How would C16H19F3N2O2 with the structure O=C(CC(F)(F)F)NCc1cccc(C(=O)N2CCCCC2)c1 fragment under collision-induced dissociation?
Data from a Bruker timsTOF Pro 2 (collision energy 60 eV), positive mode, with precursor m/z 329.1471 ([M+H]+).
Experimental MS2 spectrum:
ProductMz & Rel. Int. & assignment \\
152.051 & 56 &  \\
119.050 & 263 & C8H7O+ \\
106.066 & 71 & C7H8N+ \\
91.054 & 1000 & C7H7+ \\
89.039 & 28 & C7H5+ \\
79.054 & 32 & C6H7+ \\
77.039 & 43 & C6H5+ \\
65.039 & 69 & C5H5+ \\
Collision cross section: 170.4
